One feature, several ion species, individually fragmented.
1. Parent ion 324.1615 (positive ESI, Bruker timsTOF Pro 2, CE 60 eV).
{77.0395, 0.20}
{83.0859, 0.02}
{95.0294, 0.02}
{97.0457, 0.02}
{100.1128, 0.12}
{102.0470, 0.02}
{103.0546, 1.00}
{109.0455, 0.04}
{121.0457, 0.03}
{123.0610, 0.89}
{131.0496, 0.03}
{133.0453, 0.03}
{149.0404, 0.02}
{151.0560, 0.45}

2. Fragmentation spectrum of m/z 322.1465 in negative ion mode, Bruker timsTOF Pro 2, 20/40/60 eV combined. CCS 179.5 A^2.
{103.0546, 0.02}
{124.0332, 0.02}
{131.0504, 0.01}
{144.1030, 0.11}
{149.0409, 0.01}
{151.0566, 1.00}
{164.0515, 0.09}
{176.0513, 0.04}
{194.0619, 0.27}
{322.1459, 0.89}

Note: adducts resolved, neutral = 323.1542 from 324.1615 as [M+H]+; 323.1538 from 322.1465 as [M-H]-.
Q: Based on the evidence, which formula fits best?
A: C17H22FNO4
Q: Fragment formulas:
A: from the [M-H]- precursor, 194.0619 C10H9FNO2-; 176.0513 C10H7FNO-; 164.0515 C9H7FNO-; 151.0566 C9H8FO-; 144.1030 C7H14NO2-
Q: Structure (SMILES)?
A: CCC(CC)(CNC(=O)C1COc2cc(F)ccc2C1)C(=O)O
